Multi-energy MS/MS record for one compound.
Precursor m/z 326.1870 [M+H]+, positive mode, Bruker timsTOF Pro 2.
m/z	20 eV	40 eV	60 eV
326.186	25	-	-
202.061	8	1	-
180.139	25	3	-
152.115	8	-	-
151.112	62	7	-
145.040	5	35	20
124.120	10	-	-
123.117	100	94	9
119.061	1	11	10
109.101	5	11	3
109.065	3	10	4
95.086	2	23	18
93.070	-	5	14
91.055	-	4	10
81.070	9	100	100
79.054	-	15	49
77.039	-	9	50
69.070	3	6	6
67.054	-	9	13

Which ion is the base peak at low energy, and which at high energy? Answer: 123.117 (C9H15+) and 81.070 (C6H9+), respectively.
Formula: C19H23N3O2
Smiles: o1nc(-c2ccccc2)nc1CNC(=O)C1C(C=C(C)C)C1(C)C
